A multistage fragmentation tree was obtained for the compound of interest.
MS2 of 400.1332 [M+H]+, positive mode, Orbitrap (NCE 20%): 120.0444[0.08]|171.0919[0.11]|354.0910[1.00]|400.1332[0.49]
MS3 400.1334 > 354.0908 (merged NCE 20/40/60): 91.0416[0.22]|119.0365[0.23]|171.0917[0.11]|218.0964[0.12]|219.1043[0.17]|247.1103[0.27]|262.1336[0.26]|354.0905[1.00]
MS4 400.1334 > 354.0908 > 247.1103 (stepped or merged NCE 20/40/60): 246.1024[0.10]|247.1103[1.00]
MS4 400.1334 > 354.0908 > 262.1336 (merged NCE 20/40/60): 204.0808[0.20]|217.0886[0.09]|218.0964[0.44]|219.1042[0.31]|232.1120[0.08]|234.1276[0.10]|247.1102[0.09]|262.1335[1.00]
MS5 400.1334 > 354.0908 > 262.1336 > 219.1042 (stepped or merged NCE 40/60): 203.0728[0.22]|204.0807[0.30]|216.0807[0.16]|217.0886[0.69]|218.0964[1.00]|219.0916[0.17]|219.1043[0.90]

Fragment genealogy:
C20H22N3O4S+ -(C2H6O)-> C18H16N3O3S+
Question: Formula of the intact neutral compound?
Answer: C20H21N3O4S
Question: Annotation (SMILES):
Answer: CCOC(=O)c1cccc(NS(=O)(=O)c2cc(-c3cc(C)[nH]n3)ccc2C)c1
Question: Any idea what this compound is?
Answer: ETHYL 3-[2-METHYL-5-(3-METHYL-1H-PYRAZOL-5-YL)BENZENESULFONAMIDO]BENZOATE
